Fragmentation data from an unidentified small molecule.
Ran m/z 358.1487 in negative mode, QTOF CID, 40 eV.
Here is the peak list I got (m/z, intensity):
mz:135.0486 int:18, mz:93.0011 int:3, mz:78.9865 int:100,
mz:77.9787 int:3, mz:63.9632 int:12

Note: [M-H]- assumed; M = 358.1487 + 1.0073 = 359.1560 Da.
Candidate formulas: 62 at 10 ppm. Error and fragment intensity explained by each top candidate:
C20H25NO3S +1.3 ppm, 100%
C17H26FNO4S -1.9 ppm, 100%
C10H23F2N7O3S +2.4 ppm, 100%
C12H29N3O5S2 +3.1 ppm, 100%
Fragment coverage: C20H25NO3S equals C12H29N3O5S2. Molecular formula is C20H25NO3S (+1.3 ppm, RDBE 9).
What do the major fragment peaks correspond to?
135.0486 C5H11O2S-, loss of C15H13NO
78.9865 CH3O2S-, loss of C19H21NO
77.9787 CH2O2S-, loss of C19H22NO
63.9632 O2S-, loss of C20H24NO
Taken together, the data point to CC(C)CS(=O)(=O)CC(=O)NC(C)(c1ccccc1)c1ccccc1 (C20H25NO3S).
